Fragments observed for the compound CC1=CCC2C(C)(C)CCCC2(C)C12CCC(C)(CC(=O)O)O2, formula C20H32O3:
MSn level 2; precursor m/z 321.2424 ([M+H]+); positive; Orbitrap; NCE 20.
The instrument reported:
149.1326[192](C11H17+)  157.0860[409](C8H13O3+)  163.1483[999](C12H19+)  183.1020[148](C10H15O3+)  189.1640[144](C14H21+)  243.2111[202](C18H27+)  303.2325[892](C20H31O2+)  321.2426[194](C20H33O3+)
